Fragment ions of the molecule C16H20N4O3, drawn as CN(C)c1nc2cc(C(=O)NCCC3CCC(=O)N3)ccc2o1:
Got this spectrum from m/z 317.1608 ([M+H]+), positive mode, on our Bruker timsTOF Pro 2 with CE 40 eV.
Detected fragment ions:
189.0663:999 161.0714:986 133.0765:188 132.0452:25
CCS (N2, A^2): 170.6
